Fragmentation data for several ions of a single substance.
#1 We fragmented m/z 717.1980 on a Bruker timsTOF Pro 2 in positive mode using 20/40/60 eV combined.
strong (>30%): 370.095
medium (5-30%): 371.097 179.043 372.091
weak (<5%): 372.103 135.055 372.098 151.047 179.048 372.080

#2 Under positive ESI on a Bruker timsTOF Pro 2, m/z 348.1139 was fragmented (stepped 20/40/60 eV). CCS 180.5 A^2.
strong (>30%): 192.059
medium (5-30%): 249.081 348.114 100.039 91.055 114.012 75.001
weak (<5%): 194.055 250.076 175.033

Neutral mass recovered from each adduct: 347.1044 from 717.1980 as [2M+Na]+, 347.1066 from 348.1139 as [M+H]+.
Question: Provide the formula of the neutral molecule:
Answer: C15H17N5O3S
Question: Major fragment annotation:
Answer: from the [M+H]+ precursor, 249.081 C11H13N4OS+; 192.059 C9H10N3S+; 114.012 C3H4N3S+; 100.039 C4H6NO2+; 91.055 C7H7+
Question: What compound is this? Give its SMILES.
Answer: O=C(CNC(C)=O)NCC(=O)Nc1nnc(Cc2ccccc2)s1
